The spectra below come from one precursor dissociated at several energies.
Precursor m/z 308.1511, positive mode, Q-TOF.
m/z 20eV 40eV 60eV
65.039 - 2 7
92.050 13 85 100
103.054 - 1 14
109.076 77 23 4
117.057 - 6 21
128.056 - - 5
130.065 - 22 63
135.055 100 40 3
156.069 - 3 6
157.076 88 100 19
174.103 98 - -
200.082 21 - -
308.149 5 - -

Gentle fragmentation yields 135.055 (C7H7N2O+) as the main ion, while stronger fragmentation makes 92.050 (C6H6N+) the main ion.
Adduct: [M+H]+
Fragments: 200.082 C11H10N3O+; 174.103 C10H12N3+; 157.076 C10H9N2+; 135.055 C7H7N2O+; 117.057 C8H7N+; 109.076 C6H9N2+; 92.050 C6H6N+
Formula: C17H17N5O
Smiles: O=C(NCc1ccccn1)NCc1ccccc1-n1cccn1
